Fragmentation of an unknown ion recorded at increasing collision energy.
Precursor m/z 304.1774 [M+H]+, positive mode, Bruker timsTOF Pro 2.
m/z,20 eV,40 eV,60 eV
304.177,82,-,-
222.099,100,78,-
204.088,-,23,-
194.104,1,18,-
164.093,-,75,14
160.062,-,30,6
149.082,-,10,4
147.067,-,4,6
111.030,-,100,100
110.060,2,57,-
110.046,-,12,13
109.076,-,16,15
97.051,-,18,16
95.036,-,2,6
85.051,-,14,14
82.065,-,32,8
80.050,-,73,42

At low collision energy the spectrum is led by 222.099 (C9H12N5O2+); at high energy, 111.030 (C3H3N4O+) takes over.
Which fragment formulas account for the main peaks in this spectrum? 222.099 C9H12N5O2+, 204.088 C9H10N5O+, 194.104 C8H12N5O+, 164.093 C7H10N5+, 160.062 C7H6N5+, 149.082 C7H9N4+, 111.030 C3H3N4O+, 110.060 C6H8NO+
Neutral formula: C15H21N5O2
Structure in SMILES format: O=C(Nc1ncn(C2CCCCC2)n1)C1(C#N)CCOCC1
Common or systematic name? 4-cyano-N-(1-cyclohexyl-1H-1,2,4-triazol-3-yl)oxane-4-carboxamide
